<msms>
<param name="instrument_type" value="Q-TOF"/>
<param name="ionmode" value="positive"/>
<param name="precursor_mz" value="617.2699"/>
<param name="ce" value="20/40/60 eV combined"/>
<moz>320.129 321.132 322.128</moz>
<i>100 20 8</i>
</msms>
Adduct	[2M+Na]+
Neutral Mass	297.1399
Formula	C15H23NO3S
Rdbe	5
